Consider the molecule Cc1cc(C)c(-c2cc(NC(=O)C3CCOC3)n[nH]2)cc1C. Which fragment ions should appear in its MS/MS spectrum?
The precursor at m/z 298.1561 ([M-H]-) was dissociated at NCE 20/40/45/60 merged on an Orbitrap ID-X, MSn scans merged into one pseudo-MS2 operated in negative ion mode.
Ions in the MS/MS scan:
abundant (over 30%) at m/z 200.119 [C12H14N3-]	226.098 [C13H12N3O-]	298.155 [C17H20N3O2-].
less abundant (5 to 30%) at m/z 268.145 [C16H18N3O-].
low abundance (up to 5%) at m/z 212.119 [C13H14N3-].
